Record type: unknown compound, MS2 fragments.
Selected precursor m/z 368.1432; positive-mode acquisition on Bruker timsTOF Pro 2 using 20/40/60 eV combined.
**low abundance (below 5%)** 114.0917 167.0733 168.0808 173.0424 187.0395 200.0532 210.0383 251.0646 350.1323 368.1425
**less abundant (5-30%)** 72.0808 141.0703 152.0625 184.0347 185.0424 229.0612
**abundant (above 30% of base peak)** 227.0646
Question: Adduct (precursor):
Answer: [M+H]+
Question: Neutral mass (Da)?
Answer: 367.1354
Question: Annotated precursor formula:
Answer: C20H22N3O2S+
Question: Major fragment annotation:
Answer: 350.1323 C20H20N3OS+, 227.0646 C13H11N2S+, 114.0917 C6H12NO+, 72.0808 C4H10N+
Question: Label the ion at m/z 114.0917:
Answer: C6H12NO+
Question: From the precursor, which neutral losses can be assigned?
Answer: H2O (water) to 350.1323
Question: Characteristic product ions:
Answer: 72.0808 = valine immonium
Question: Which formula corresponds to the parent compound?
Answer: C20H21N3O2S
Question: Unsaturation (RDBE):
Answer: 12
Question: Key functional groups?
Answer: amide; benzene ring; thiazole
Question: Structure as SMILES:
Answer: CC(=O)NC(C(=O)Nc1nc(-c2ccc3ccccc3c2)cs1)C(C)C
Question: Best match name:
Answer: 2-acetamido-3-methyl-N-[4-(naphthalen-2-yl)-1,3-thiazol-2-yl]butanamide
